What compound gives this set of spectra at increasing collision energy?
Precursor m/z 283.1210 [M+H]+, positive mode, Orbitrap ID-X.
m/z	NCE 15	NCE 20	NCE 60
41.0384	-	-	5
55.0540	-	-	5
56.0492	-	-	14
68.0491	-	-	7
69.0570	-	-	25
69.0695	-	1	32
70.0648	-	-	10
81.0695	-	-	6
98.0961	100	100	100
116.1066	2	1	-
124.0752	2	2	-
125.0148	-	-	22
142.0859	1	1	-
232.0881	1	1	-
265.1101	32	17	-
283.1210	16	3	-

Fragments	265.1101 C14H18ClN2O+; 125.0148 C7H6Cl+; 98.0961 C6H12N+; 69.0695 C5H9+; 69.0570 C4H7N+; 56.0492 C3H6N+
Formula	C14H19ClN2O2
Smiles	CCC1(O)CCN(C(=O)NCc2cccc(Cl)c2)C1
